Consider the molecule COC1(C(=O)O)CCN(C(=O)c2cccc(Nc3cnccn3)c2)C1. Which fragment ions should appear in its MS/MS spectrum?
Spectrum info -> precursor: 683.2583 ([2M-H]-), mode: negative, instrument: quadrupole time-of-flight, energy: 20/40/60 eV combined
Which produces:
Product m/z,norm. int.,Ion
168.0570,44,C10H6N3-
170.0723,28,C10H8N3-
341.1249,999,C17H17N4O4-
CCS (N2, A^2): 255.5
